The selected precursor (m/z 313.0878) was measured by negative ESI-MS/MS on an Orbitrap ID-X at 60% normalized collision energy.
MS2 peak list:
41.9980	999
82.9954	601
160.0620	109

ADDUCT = [M-H]-
CANDIDATE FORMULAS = C14H14N6OS (+0.3 ppm), C21H14O3 (+2.5 ppm), C11H12F2N6O3 (+3.8 ppm), C15H16F2O5 (-4.8 ppm), C11H12F6N4 (-4.9 ppm); 32 CHNOPSFCl formulas within 5 ppm
FORMULA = C14H14N6OS
FRAGMENTS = 82.9954 C4H3S-; 41.9980 CNO-
RDBE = 11
GROUPS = amide, thiophene, pyrazole
SMILES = O=C(NCCNc1ccc(-n2cccn2)nn1)c1cccs1
NAME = N-(2-((6-(1H-pyrazol-1-yl)pyridazin-3-yl)amino)ethyl)thiophene-2-carboxamide
